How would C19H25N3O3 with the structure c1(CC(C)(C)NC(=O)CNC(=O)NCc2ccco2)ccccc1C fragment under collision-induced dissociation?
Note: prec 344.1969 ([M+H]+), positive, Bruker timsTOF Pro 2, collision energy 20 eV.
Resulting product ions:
75.055 80 C2H7N2O+
81.034 25 C5H5O+
101.035 9 C3H5N2O2+
105.070 10 C8H9+
147.117 24 C11H15+
153.067 3 C7H9N2O2+
155.082 4 C7H11N2O2+
164.144 9 C11H18N+
181.061 18 C8H9N2O3+
198.088 4 C8H12N3O3+
221.165 100 C13H21N2O+
247.145 6 C14H19N2O2+
CCS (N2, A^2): 185.7
